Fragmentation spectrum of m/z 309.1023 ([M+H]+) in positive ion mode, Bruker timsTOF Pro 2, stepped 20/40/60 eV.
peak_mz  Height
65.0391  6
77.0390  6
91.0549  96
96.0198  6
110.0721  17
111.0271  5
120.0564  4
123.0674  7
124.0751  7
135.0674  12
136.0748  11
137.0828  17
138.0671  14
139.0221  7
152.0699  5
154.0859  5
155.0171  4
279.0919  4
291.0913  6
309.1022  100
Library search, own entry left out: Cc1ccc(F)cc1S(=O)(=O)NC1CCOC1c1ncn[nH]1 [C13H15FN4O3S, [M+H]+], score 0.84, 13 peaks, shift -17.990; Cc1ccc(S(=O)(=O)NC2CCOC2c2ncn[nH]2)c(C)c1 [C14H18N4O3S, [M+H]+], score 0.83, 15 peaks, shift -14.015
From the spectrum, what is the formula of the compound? C13H16N4O3S
What's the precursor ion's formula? C13H17N4O3S+
What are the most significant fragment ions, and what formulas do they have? 138.0671 C6H8N3O+; 137.0828 C6H9N4+; 135.0674 C6H7N4+; 110.0721 C5H8N3+; 91.0549 C7H7+
Predicted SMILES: Cc1ccccc1S(=O)(=O)NC1CCOC1c1ncn[nH]1
